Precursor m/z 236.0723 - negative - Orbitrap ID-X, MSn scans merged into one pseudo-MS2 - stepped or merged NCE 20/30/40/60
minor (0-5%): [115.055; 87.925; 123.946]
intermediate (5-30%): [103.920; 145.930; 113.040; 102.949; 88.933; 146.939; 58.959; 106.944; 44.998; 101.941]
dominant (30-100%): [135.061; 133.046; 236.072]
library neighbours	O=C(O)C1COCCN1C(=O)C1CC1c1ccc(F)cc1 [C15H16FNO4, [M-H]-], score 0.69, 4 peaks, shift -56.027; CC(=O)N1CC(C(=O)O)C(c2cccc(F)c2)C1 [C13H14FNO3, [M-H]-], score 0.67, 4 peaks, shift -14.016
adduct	[M-H]-
neutral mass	237.0801
candidate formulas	C10H14F3NS (-1.4 ppm), C9H17Cl2N3 (-1.6 ppm), C12H12FNO3 (-2.3 ppm), C15H11NO2 (+2.5 ppm), C7H12F5NO2 (+3.2 ppm); 8 CHNOPSFCl formulas within 5 ppm
formula	C12H12FNO3
fragments	135.061 C9H8F-, 133.046 C9H6F-, 113.040 C9H5-
rdbe	7
groups	carboxylic acid; lactam; benzene ring; aryl fluoride
smiles	CN1C(=O)CC(C(=O)O)C1c1ccc(F)cc1
